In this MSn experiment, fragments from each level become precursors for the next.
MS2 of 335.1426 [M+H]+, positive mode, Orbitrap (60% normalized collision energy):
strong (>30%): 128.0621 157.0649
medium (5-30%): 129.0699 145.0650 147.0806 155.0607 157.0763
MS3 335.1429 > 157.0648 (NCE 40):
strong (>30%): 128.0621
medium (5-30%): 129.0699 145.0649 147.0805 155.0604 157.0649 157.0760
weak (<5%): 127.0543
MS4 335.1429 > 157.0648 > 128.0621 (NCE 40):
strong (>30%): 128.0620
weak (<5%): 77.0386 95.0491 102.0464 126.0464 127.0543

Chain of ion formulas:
C17H23N2O3S+ -(C6H14N2O2S)-> C11H9O+ -(CHO)-> C10H8+
{"formula": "C17H22N2O3S", "smiles": "CNS(=O)(=O)C1CCN(C(=O)c2ccc3c(c2)CCC=C3)CC1"}
